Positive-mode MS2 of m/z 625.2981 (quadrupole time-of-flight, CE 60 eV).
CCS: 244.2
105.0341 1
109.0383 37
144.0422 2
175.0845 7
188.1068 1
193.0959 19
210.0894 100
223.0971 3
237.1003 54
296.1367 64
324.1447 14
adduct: [2M+Na]+
formula: C15H19N5O2
precursor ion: C30H38N10NaO4+
fragments: 210.0894 C12H13NNaO+
smiles: n1nc(C2(NC(=O)c3ccccc3)CCCC2)nn1CCO
name: N-{1-[2-(2-hydroxyethyl)-2H-1,2,3,4-tetrazol-5-yl]cyclopentyl}benzamide
